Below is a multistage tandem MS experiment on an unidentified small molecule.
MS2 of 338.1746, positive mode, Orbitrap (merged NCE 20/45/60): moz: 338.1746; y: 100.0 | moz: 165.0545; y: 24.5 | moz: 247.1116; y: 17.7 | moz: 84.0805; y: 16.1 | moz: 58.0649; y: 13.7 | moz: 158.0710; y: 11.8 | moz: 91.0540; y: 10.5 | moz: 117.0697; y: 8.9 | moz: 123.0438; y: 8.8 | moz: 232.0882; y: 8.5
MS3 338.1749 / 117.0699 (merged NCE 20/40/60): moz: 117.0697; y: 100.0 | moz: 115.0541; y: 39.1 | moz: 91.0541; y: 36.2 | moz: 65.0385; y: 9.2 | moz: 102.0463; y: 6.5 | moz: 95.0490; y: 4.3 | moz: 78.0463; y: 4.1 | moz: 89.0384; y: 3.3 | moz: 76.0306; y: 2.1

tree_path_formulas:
C21H24NO3+, minus C12H15NO3 gives C9H9+
adduct: [M+H]+
formula: C21H23NO3
class: Benzoxepines / Dibenzoxepines
smiles: C1(=CCCN(C)C)c2ccccc2COc2ccc(CC(=O)O)cc21
name: Olopatadine
